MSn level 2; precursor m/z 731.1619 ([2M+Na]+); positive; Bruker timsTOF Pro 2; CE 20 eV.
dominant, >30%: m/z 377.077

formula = C13H17F3N2O4S
